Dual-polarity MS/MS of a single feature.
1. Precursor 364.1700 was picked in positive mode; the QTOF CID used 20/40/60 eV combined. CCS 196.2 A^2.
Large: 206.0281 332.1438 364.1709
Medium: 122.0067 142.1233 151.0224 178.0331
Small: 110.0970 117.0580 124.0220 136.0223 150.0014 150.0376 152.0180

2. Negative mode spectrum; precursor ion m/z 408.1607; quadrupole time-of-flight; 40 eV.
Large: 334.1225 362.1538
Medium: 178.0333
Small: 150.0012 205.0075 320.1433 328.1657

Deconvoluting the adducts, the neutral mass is 363.1627 from 364.1700 as [M+H]+, 363.1625 from 408.1607 as [M+HCOO]-.
Formula	C18H25N3O3S
Fragments	from the [M+HCOO]- precursor, 362.1538 C18H24N3O3S-; 334.1225 C16H20N3O3S-; 178.0333 C9H8NOS-
Smiles	COCC1(CNC(=O)c2ccc3c(c2)NC(=O)CCS3)CCNCC1
Name	N-{[4-(methoxymethyl)piperidin-4-yl]methyl}-4-oxo-2,3,4,5-tetrahydro-1,5-benzothiazepine-7-carboxamide
